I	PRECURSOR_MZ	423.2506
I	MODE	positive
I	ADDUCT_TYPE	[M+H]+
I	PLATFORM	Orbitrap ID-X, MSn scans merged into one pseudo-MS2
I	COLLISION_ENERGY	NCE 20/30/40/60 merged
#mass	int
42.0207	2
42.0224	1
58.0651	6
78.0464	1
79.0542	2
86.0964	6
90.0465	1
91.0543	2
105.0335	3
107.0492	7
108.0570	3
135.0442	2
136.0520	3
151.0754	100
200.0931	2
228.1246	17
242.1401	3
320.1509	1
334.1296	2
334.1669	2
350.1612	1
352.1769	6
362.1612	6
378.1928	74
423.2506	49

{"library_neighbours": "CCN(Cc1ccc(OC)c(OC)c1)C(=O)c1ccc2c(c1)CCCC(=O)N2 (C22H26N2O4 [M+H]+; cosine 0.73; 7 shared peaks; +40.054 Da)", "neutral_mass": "422.2430", "formula": "C23H30N6O2", "smiles": "n1c(Cc2ccc(OC)c(OC)c2)nc2c3c(C)c(C)n(CCCN(C)C)c3ncn12"}
